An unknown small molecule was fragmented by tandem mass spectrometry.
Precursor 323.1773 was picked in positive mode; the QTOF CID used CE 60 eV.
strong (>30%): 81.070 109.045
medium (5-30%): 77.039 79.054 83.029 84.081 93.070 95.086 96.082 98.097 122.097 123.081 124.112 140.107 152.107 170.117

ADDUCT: [M+H]+
PRECURSOR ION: C17H24FN2O3+
FRAGMENTS: 109.045 C7H6F+; 95.086 C7H11+; 81.070 C6H9+
DIAGNOSTIC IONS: 109.045 = fluorobenzyl; 84.081 = tetrahydropyridinium (piperidine type); 77.039 = phenyl
FORMULA: C17H23FN2O3
RDBE: 7
NAME: 3-[1-({[(4-fluorophenyl)methyl]carbamoyl}methyl)piperidin-2-yl]propanoic acid
SMILES: O=C(O)CCC1CCCCN1CC(=O)NCc1ccc(F)cc1
